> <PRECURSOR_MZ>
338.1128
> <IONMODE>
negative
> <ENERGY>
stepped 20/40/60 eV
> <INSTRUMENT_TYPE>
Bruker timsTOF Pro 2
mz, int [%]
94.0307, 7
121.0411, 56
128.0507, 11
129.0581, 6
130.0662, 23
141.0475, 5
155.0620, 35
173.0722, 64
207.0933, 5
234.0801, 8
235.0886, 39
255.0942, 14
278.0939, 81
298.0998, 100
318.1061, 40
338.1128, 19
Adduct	[M-H]-
Formula	C16H16F3N3O2
Smiles	Cc1ccc2cc(C(=O)N3CC(C(N)=O)C(C(F)(F)F)C3)[nH]c2c1
